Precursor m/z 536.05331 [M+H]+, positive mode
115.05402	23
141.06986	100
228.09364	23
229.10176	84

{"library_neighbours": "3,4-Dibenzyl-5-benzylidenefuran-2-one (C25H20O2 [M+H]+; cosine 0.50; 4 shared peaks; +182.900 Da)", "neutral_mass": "535.0453", "formula": "C27H22BrNO4S", "precursor_ion": "C27H23BrNO4S+", "fragments": "141.06986 C11H9+, 115.05402 C9H7+", "class": "Phenylpropanoids and polyketides / Cinnamic acids and derivatives", "smiles": "c1cccc(C=CC(=O)NS(=O)(=O)c2cc(Br)ccc2OC)c1Cc1ccc2ccccc2c1", "instrument": "Orbitrap ID-X", "collision_energy": "stepped or merged NCE 20/30/60"}
